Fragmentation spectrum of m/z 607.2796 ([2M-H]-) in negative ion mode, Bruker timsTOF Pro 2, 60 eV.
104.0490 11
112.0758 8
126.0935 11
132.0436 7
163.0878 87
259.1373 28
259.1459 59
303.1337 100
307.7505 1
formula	C16H20N2O4
fragments	303.1337 C16H19N2O4-; 259.1459 C15H19N2O2-; 163.0878 C9H11N2O-; 126.0935 C7H12NO-; 104.0490 C7H6N-
groups	carboxylic acid, amide, lactam, benzene ring
smiles	O=C(CN1CCCCCC1=O)NCc1cccc(C(=O)O)c1
